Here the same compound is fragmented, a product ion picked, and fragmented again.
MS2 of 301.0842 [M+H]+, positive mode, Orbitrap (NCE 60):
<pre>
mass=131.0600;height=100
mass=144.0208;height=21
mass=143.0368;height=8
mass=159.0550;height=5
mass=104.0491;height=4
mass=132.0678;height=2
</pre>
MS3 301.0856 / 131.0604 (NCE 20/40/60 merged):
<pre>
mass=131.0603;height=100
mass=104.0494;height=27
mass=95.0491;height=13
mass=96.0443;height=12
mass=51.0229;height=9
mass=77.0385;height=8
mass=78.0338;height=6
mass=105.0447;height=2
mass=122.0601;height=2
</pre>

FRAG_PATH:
C15H14ClN4O+, minus C7H7ClN2O gives C8H7N2+
{"formula": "C15H13ClN4O", "smiles": "c1ccnc2[nH]cc(CC(=O)NCc3cc(Cl)ccn3)c12"}
